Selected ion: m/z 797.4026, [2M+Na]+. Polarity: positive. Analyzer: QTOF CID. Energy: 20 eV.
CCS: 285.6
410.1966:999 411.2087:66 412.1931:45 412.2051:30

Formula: C23H25N5O
Precursor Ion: C46H50N10NaO2+
Rdbe: 14
